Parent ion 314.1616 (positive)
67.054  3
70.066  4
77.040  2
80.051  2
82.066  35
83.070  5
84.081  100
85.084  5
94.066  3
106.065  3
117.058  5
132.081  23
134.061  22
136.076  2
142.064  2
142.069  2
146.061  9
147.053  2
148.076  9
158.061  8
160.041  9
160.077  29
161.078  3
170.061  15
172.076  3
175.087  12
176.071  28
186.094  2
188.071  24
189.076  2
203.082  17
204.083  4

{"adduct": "[M+H]+", "formula": "C16H19N5O2", "fragments": "134.061 C8H8NO+; 84.081 C5H10N+; 82.066 C5H8N+", "smiles": "O=C(Nc1ccc2c(c1)CCO2)c1cn(C2CCNCC2)nn1", "instrument": "Bruker timsTOF Pro 2", "collision_energy": "40 eV", "ccs": "191.8"}
